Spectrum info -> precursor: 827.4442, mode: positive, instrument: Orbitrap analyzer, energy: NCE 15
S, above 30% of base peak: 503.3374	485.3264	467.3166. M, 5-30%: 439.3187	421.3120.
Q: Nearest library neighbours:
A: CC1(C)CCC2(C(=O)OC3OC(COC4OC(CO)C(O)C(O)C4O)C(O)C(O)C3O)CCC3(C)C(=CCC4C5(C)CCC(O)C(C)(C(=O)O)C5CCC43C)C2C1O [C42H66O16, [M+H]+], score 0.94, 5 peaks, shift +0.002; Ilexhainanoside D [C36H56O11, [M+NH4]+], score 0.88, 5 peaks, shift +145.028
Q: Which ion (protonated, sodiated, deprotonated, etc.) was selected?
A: [M+H]+
Q: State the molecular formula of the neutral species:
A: C42H66O16
Q: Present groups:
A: carboxylic acid, ester, alcohol, glycoside
Q: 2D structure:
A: CC1CCC2(C(=O)OC3OC(COC4OC(CO)C(O)C(O)C4O)C(O)C(O)C3O)CCC3(C)C(=CCC4C5(C)CCC(O)C(C)(C(=O)O)C5CCC43C)C2C1(C)O
